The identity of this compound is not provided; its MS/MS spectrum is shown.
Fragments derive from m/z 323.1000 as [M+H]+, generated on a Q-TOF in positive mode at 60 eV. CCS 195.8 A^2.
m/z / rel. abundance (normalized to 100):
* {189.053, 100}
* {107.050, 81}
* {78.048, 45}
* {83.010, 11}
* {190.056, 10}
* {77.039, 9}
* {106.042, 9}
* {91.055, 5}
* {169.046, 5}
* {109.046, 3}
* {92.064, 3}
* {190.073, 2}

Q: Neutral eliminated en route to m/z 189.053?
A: C7H6N2O
Q: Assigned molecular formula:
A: C16H13F3N2O2
Q: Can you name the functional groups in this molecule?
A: nitrile; benzene ring; pyridine; trifluoromethyl
Q: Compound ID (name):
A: 4-methyl-2-oxo-1-{[4-(2,2,2-trifluoroethoxy)phenyl]methyl}-1,2-dihydropyridine-3-carbonitrile
Q: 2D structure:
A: Cc1ccn(Cc2ccc(OCC(F)(F)F)cc2)c(=O)c1C#N
